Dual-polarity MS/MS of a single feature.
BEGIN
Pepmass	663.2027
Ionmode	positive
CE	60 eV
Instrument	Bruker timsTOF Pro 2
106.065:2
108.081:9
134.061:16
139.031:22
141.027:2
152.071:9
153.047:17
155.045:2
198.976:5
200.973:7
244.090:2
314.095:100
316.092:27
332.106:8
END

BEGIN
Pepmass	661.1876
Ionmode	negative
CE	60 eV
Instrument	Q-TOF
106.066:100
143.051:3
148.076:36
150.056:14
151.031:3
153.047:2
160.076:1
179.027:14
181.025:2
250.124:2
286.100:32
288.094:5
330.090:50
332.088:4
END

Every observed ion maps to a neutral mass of 331.0977 from 663.2027 as [2M+H]+; 331.0974 from 661.1876 as [2M-H]-.
1. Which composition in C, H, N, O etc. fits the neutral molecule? C18H18ClNO3
2. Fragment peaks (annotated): from the [2M-H]- precursor, 330.090 C18H17ClNO3-; 286.100 C17H17ClNO-; 150.056 C8H8NO2-; 148.076 C9H10NO-; 106.066 C7H8N-
3. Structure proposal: Cc1ccc(CCC(=O)Nc2cc(C(=O)O)ccc2C)cc1Cl
4. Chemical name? 3-[3-(3-chloro-4-methylphenyl)propanamido]-4-methylbenzoic acid
